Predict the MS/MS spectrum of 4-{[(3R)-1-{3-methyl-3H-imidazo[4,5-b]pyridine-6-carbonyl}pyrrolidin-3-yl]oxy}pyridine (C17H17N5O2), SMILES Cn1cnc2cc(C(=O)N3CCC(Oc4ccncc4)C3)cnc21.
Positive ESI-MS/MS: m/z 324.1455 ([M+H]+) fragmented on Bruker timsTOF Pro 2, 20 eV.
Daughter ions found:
96.0445 43 C5H6NO+
160.0511 100 C8H6N3O+
229.1088 74 C12H13N4O+
324.1464 31 C17H18N5O2+
